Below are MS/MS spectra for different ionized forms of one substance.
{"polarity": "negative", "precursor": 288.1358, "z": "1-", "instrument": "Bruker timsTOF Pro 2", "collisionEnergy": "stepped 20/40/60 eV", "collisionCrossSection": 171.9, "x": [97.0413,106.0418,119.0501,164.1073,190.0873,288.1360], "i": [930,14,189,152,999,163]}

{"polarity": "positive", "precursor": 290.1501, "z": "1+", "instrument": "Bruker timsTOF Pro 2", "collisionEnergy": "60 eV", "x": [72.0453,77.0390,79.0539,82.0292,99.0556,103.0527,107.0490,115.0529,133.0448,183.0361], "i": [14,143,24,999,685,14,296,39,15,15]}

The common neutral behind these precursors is 289.1431 from 288.1358 as [M-H]-, 289.1428 from 290.1501 as [M+H]+.
Question: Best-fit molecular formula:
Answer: C15H19N3O3
Question: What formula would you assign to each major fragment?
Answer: from the [M-H]- precursor, 190.0873 C11H12NO2-; 164.1073 C10H14NO-; 119.0501 C8H7O-; 97.0413 C4H5N2O-
Question: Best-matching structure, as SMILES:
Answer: Cc1cc(NC(=O)NC(C)CCc2ccc(O)cc2)on1
